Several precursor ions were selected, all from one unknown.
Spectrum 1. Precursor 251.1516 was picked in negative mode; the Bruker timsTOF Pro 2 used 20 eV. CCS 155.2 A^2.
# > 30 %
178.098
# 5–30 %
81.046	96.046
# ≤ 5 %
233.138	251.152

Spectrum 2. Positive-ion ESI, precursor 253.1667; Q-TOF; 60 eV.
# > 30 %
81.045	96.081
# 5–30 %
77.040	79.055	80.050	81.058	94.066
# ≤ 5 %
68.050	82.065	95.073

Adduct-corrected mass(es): 252.1589 from 251.1516 as [M-H]-, 252.1594 from 253.1667 as [M+H]+.
- Identify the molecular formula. C12H20N4O2
- For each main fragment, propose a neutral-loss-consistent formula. from the [M+H]+ precursor, 96.081 C6H10N+, 81.058 C5H7N+, 81.045 C4H5N2+, 80.050 C5H6N+, 79.055 C6H7+
- Give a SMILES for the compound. CNC(=O)CC1(O)CCCN(Cc2cc[nH]n2)C1
- Structure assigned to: 2-{3-hydroxy-1-[(1H-pyrazol-3-yl)methyl]piperidin-3-yl}-N-methylacetamide
